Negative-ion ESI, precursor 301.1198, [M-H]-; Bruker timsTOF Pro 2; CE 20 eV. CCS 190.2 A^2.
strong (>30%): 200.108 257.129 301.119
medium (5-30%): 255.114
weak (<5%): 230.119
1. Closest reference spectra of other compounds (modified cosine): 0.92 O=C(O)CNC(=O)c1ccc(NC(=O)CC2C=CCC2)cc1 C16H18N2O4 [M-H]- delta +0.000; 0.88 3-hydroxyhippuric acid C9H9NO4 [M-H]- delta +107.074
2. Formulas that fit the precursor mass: C16H18N2O4 (+1.4 ppm), C13H19FN2O5 (-2.4 ppm), C17H14N6 (-3.0 ppm), C10H20F2N2O6 (-6.2 ppm), C16H18F4O (-7.6 ppm); 41 CHNOPSFCl formulas within 10 ppm
3. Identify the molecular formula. C16H18N2O4
4. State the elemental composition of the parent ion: C16H17N2O4-
5. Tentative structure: O=C(O)CNC(=O)c1ccc(NC(=O)C2CC3(CC3)C2)cc1
6. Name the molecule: 2-[(4-{spiro[2.3]hexane-5-amido}phenyl)formamido]acetic acid
